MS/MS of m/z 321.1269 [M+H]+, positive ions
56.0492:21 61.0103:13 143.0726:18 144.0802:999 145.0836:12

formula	C16H20N2O3S
class	Carboxylic acids and derivatives
smiles	CSCCC(NC(=O)Cc1c(C)[nH]c2ccccc12)C(=O)O
instrument	Orbitrap ID-X
collision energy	NCE 60
